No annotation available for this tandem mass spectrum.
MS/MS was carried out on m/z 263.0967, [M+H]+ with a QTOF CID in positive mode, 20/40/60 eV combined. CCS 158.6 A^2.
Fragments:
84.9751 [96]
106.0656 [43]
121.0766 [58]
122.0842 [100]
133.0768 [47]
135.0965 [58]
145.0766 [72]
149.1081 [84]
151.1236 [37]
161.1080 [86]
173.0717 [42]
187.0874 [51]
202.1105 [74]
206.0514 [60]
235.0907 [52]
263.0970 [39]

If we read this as [M+H]+, the neutral should be 263.0967 - 1.0073 = 262.0894 Da.
10 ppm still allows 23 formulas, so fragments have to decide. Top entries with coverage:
C12H14N4OS +2.3 ppm, 94%
C10H16FN2O3P +4.5 ppm, 59%
C14H15ClN2O +8.1 ppm, 72%
C13H15N2O2P +8.8 ppm, 72%
C14H12F2N2O -9.0 ppm, 61%
C12H14N4OS is favoured by the fragmentation data (+2.3 ppm; RDBE 8).
Product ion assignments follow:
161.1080 C10H13N2+, loss of C2H2N2OS
151.1236 C9H15N2+, loss of C3N2OS
149.1081 C9H13N2+, loss of C3H2N2OS
145.0766 C9H9N2+, loss of C3H6N2OS
133.0768 C8H9N2+, loss of C4H6N2OS
122.0842 C7H10N2+, loss of C5H5N2OS
121.0766 C7H9N2+, loss of C5H6N2OS
106.0656 C7H8N+, loss of C5H7N3OS
Assign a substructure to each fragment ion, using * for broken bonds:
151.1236 *Nc1ccc(C)cc1NCC
149.1081 *Nc1ccc(C)cc1NCC
122.0842 *Nc1ccc(C)cc1N*
121.0766 *Nc1ccc(C)cc1N*
Structure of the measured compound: N-[2-(ethylamino)-4-methylphenyl]-1,2,3-thiadiazole-4-carboxamide, C12H14N4OS, CCNc1cc(C)ccc1NC(=O)c1csnn1.
